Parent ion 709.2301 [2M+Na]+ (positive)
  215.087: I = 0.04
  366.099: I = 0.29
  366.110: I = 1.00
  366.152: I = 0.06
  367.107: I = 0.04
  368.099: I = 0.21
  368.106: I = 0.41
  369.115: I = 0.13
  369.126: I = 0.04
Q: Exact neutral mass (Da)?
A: 343.1200
Q: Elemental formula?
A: C17H18ClN5O
Q: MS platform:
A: Bruker timsTOF Pro 2
Q: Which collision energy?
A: 20 eV
Q: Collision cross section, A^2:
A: 250.2
